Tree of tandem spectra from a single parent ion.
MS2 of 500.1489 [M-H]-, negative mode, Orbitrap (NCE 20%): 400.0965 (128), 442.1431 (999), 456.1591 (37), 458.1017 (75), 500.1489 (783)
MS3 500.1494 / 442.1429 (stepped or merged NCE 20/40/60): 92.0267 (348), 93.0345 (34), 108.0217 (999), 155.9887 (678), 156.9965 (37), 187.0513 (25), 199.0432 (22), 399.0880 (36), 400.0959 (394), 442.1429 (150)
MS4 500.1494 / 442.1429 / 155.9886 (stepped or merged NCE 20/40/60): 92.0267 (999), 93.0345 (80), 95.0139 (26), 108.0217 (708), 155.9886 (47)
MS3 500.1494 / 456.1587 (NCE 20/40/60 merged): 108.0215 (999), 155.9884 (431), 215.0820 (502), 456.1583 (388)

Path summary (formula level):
C24H26N3O7S-, minus C2H2O2 gives C22H24N3O5S-, minus C16H20N3O2 gives C6H4O3S-
C24H26N3O7S-, minus CO2 gives C23H26N3O5S-
Give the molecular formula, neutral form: C24H27N3O7S. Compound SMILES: CC(C)Oc1ccc(S(=O)(=O)N2CCN(c3ccc(-c4ncco4)c(OCC(=O)O)c3)CC2)cc1. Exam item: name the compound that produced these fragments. Asapiprant.
